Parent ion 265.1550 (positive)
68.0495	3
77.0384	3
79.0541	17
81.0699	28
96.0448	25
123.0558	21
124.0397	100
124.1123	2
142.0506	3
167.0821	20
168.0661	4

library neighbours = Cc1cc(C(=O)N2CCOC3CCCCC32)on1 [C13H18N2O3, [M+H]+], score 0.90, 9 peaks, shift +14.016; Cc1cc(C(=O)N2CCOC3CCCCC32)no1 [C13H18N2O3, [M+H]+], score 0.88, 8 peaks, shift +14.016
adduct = [M+H]+
candidate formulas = C14H20N2O3 (+1.3 ppm), C7H20N8OS (-1.3 ppm), C11H21FN2O4 (-3.1 ppm), C9H21ClN6O (+4.5 ppm), C14H23ClF2 (+7.9 ppm); 12 CHNOPSFCl formulas within 10 ppm
formula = C14H20N2O3
fragments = 167.0821 C8H11N2O2+; 124.0397 C6H6NO2+; 123.0558 C6H7N2O+; 96.0448 C5H6NO+; 81.0699 C6H9+
smiles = CCc1nc(C(=O)N2CCOC3(CCCC3)C2)co1
instrument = Bruker timsTOF Pro 2
collision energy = 40 eV
ccs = 160.1
